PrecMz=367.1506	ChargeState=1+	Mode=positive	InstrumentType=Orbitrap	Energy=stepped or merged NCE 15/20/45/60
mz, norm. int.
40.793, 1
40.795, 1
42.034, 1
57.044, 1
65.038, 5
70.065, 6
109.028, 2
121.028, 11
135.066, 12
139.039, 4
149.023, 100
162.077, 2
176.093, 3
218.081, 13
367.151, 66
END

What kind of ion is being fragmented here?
[M+H]+
Formula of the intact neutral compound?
C18H18N6O3
Substructure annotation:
amide; benzene ring; piperazine
Annotated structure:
Cc1nnc2ccc(N3CCN(C(=O)c4ccc5c(c4)OCO5)CC3)nn12
